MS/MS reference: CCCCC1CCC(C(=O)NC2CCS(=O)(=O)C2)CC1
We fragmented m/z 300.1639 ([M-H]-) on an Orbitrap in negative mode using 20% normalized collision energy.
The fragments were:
63.962 (15, O2S-), 74.990 (5, C2H3OS-), 78.985 (19, CH3O2S-), 117.001 (5, C4H5O2S-), 182.154 (15, C11H20NO-), 224.165 (4), 300.163 (100, C15H26NO3S-)
